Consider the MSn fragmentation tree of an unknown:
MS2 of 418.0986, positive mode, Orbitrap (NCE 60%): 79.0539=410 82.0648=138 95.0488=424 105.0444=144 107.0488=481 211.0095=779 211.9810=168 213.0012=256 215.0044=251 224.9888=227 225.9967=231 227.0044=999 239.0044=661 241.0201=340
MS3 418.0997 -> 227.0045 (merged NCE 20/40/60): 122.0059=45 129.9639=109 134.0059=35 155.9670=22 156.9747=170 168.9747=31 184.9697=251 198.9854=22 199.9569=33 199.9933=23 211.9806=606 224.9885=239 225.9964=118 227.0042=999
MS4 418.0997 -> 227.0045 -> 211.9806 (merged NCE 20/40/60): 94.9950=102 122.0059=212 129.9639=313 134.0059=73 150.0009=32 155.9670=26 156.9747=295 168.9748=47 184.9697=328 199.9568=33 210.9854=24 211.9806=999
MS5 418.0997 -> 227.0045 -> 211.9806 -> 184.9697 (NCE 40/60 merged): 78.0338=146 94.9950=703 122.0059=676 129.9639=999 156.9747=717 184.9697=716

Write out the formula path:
C20H21ClN3O3S+ -(C11H13NO2)-> C9H8ClN2OS+ -(CH3)-> C8H5ClN2OS+ -(CHN)-> C7H4ClNOS+
1. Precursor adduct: [M+H]+
2. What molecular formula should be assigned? C20H20ClN3O3S
3. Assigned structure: COc1ccc(Cl)c2sc(N3CCN(C(=O)COc4ccccc4)CC3)nc12
